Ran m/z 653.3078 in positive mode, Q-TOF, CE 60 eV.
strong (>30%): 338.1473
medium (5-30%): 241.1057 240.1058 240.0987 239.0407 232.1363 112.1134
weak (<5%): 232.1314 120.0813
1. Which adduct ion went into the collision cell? [2M+Na]+
2. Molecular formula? C17H21N3O3
3. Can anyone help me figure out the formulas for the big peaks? 338.1473 C17H21N3NaO3+
4. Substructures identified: amide; benzene ring; piperidine
5. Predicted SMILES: Cc1nc(COc2ccccc2C(=O)N2CCC(C)CC2)no1
